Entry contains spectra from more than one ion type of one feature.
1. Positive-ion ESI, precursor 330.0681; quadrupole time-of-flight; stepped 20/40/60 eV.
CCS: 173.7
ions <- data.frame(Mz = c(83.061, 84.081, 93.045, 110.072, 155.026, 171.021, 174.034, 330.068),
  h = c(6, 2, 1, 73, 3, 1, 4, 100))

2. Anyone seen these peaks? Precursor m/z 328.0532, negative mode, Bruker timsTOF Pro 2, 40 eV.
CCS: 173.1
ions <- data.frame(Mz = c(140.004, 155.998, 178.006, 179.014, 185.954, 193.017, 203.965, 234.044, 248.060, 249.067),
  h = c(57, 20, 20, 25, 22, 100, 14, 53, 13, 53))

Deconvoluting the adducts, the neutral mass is 329.0608 from 330.0681 as [M+H]+; 329.0605 from 328.0532 as [M-H]-.
FORMULA	C13H16ClN3O3S
FRAGMENTS	from the [M+H]+ precursor, 110.072 C5H8N3+, 83.061 C4H7N2+
SMILES	COc1cc(C)c(S(=O)(=O)Nc2cc(C)nn2C)cc1Cl
NAME	5-chloro-N-(1,3-dimethyl-1H-pyrazol-5-yl)-4-methoxy-2-methylbenzene-1-sulfonamide
